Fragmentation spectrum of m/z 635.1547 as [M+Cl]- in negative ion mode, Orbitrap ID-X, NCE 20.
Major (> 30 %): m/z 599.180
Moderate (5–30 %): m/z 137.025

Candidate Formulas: C25H29N8O8P (+1.2 ppm), C30H32O13 (+1.7 ppm), C21H37ClF3N2O10P (+4.4 ppm); 417 CHNOPSFCl formulas within 5 ppm
Formula: C30H32O13
Np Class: Terpenoids; Monoterpenoids
Groups: ester; phenol; alcohol; glycoside; benzene ring
Smiles: CC12CC3(O)OC(O1)C1(COC(=O)c4ccc(O)cc4)C3CC21OC1OC(COC(=O)c2ccccc2)C(O)C(O)C1O
Name: Benzoyloxypaeoniflorin
